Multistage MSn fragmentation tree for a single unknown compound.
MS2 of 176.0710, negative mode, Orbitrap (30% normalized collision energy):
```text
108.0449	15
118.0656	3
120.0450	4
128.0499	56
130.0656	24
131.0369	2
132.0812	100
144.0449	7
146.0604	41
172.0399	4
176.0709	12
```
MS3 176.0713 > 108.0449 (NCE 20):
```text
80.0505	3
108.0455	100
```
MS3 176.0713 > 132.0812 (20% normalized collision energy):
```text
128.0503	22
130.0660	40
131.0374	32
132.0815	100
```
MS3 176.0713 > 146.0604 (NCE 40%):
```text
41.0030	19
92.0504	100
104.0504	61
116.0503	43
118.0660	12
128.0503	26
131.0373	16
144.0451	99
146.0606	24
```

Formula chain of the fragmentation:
C10H10NO2- -(C4H4O)-> C6H6NO-
C10H10NO2- -(CO2)-> C9H10N-
C10H10NO2- -(CH2O)-> C9H8NO-
Adduct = [M-H]-
Formula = C10H11NO2
Smiles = O=C(O)c1ccnc2c1CCCC2
Name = 5,6,7,8-Tetrahydroquinoline-4-carboxylic acid
